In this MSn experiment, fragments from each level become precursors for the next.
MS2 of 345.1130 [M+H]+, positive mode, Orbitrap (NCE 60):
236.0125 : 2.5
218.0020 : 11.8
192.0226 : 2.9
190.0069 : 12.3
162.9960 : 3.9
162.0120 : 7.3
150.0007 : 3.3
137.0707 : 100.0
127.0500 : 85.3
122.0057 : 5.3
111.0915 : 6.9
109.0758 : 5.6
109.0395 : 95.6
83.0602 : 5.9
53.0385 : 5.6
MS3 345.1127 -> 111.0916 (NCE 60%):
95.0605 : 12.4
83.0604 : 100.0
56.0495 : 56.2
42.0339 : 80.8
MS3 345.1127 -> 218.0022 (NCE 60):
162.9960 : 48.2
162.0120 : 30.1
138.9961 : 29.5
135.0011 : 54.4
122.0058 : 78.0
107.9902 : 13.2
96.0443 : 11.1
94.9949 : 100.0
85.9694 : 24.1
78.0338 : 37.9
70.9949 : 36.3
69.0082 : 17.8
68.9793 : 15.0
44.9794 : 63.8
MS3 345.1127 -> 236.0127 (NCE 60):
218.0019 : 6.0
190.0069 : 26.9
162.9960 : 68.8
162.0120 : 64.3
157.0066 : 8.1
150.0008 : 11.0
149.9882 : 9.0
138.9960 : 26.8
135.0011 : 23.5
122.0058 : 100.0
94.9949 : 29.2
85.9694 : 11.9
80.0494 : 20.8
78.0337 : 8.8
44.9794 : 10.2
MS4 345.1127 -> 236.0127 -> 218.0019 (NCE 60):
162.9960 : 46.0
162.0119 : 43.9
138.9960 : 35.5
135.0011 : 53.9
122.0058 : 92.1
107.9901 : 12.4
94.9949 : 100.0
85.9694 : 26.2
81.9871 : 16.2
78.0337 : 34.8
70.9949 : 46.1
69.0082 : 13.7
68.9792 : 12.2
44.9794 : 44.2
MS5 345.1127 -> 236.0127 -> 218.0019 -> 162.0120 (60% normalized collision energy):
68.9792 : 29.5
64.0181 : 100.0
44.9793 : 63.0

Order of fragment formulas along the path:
C15H17N6O2S+ -(C9H6N4O2S)-> C6H11N2+
C15H17N6O2S+ -(C6H13N3)-> C9H4N3O2S+
formula	C15H16N6O2S
smiles	NC(=O)c1cc(-c2csc(NC(=O)c3cc(C)nn3CC)n2)c[nH]1
name	N-[4-(5-carbamoyl-1H-pyrrol-3-yl)-1,3-thiazol-2-yl]-1-ethyl-3-methyl-1H-pyrazole-5-carboxamide
